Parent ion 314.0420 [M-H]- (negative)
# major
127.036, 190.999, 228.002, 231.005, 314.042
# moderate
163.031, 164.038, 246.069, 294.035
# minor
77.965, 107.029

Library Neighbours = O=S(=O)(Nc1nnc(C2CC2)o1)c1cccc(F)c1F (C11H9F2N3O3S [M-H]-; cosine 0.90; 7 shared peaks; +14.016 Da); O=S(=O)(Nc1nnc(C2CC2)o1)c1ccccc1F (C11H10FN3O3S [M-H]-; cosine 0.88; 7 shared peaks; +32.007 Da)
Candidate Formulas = C12H11F2N3O3S (+1.1 ppm), C7H15ClFN7S2 (-3.2 ppm), C9H9F4N3O5 (+4.6 ppm), C9H10ClF4N5O (-5.5 ppm), C17H11ClFNO2 (+9.7 ppm); 73 CHNOPSFCl formulas within 10 ppm
Formula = C12H11F2N3O3S
Fragments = 294.035 C12H9FN3O3S-; 190.999 C7H5F2O2S-; 127.036 C7H5F2-
Neutral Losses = FH (hydrogen fluoride) to 294.035
Groups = sulfonamide; benzene ring; aryl fluoride
Smiles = Cc1cc(F)c(S(=O)(=O)Nc2nnc(C3CC3)o2)cc1F
Name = N-(5-cyclopropyl-1,3,4-oxadiazol-2-yl)-2,5-difluoro-4-methylbenzene-1-sulfonamide
Instrument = Bruker timsTOF Pro 2
Collision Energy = 20 eV
Ccs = 167.7
